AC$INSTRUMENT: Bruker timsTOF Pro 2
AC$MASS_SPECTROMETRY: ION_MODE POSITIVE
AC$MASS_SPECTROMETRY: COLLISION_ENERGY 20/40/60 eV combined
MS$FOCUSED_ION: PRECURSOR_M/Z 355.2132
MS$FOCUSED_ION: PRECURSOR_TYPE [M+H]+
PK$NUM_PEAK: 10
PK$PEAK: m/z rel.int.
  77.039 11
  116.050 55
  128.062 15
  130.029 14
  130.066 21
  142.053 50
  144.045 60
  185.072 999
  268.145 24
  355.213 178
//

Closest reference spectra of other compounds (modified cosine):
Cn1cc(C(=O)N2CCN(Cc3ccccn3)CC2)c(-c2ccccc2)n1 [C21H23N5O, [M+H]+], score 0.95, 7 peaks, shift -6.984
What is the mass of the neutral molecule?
354.2056
State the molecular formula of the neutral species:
C20H26N4O2
Anyone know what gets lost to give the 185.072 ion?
C9H18N2O
Functional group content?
amide; tertiary amine; benzene ring; morpholine; pyrrolidine; pyrazole
Molecular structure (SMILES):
CC1C(N2CCOCC2)CCN1C(=O)c1cn(C)nc1-c1ccccc1
Name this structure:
4-[(2R,3R)-2-methyl-1-(1-methyl-3-phenyl-1H-pyrazole-4-carbonyl)pyrrolidin-3-yl]morpholine
